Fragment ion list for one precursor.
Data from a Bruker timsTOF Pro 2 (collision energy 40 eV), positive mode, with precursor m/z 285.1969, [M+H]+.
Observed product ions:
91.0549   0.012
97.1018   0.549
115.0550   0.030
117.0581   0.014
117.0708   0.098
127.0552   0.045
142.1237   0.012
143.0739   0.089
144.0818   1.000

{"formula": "C18H24N2O", "smiles": "CCC1(C(=O)NCCc2c[nH]c3ccccc23)CCCC1"}
